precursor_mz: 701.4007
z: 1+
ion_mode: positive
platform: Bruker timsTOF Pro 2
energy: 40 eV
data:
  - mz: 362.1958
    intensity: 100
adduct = [2M+Na]+
formula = C19H25N5O
precursor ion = C38H50N10NaO2+
